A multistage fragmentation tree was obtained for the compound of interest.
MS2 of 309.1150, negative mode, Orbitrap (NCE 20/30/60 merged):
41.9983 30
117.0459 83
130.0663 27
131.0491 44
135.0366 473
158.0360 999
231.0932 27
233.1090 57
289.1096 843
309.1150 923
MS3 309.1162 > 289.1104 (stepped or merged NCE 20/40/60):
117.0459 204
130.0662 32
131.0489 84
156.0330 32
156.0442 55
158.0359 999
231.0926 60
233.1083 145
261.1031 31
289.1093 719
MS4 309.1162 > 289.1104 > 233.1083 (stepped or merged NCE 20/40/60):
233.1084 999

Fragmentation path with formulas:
C17H14FN4O- -(FH)-> C17H13N4O- -(CN2O)-> C16H13N2-
adduct: [M-H]-
formula: C17H15FN4O
smiles: Cc1ccc(Cc2n[nH]c(Nc3ccccc3F)nc2=O)cc1
